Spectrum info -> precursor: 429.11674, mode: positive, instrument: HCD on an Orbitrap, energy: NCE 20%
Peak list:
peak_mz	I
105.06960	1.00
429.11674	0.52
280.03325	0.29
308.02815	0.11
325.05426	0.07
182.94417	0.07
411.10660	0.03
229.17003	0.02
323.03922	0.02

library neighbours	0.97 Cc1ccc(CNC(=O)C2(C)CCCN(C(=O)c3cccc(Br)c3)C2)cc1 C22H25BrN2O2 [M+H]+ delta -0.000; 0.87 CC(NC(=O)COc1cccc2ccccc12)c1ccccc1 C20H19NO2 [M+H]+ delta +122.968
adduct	[M+H]+
formula	C22H25BrN2O2
smiles	Cc1ccccc1CNC(=O)C1(C)CCCN(C(=O)c2ccccc2Br)C1
name	1-(2-bromobenzoyl)-3-methyl-N-[(2-methylphenyl)methyl]piperidine-3-carboxamide
